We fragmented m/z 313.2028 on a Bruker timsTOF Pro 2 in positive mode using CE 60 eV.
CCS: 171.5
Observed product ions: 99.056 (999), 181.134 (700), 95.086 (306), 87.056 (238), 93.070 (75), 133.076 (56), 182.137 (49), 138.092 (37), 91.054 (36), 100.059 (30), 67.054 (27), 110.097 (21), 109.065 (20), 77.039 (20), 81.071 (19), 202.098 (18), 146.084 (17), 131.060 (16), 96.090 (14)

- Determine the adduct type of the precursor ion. [M+H]+
- Neutral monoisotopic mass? 312.1950
- Can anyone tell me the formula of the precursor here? C18H25N4O+
- Which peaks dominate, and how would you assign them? 181.134 C10H17N2O+; 138.092 C8H12NO+; 133.076 C8H9N2+; 99.056 C4H7N2O+; 95.086 C7H11+; 93.070 C7H9+; 91.054 C7H7+; 87.056 C3H7N2O+
- Write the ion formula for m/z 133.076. C8H9N2+
- Loss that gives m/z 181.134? C8H8N2
- Formula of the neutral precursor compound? C18H24N4O
- rdbe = 9
- Detected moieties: urea; benzene ring; pyrrolidine; imidazole
- Best-matching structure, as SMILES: Cc1nc2ccccc2n1CCNC(=O)N1CCC2CCCC21
